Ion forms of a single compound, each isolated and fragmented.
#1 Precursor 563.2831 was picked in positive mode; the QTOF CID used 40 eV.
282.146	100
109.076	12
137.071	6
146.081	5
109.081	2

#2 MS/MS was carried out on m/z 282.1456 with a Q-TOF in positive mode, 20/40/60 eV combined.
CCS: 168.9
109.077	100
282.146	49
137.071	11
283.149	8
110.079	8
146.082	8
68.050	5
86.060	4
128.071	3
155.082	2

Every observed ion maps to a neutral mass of 281.1379 from 563.2831 as [2M+H]+; 281.1383 from 282.1456 as [M+H]+.
1. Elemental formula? C13H19N3O4
2. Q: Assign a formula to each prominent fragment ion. from the [M+H]+ precursor, 146.082 C6H12NO3+, 137.071 C7H9N2O+, 109.077 C6H9N2+, 86.060 C4H8NO+, 68.050 C4H6N+
3. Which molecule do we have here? 2-{4-[2-(3,5-dimethyl-1H-pyrazol-4-yl)acetyl]morpholin-2-yl}acetic acid
4. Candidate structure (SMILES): Cc1n[nH]c(C)c1CC(=O)N1CCOC(CC(=O)O)C1
